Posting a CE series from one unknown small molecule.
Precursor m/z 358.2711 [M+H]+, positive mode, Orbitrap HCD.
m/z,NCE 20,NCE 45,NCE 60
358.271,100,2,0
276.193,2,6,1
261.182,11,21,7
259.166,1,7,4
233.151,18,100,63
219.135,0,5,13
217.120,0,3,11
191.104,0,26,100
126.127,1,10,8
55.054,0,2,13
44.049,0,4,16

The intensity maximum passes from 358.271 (C19H32N7+) at low energy to 191.104 (C8H11N6+) at high energy.
1. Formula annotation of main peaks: 261.182 C13H21N6+; 233.151 C11H17N6+; 219.135 C10H15N6+; 217.120 C10H13N6+; 191.104 C8H11N6+; 55.054 C4H7+; 44.049 C2H6N+
2. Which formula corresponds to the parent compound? C19H31N7
3. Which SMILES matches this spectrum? CC(C)Nc1nc(N2CCN(C3CCCCC3)CC2)nc2c1cnn2C
4. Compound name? 6-(4-CYCLOHEXYLPIPERAZIN-1-YL)-1-METHYL-N-(PROPAN-2-YL)-1H-PYRAZOLO[3,4-D]PYRIMIDIN-4-AMINE
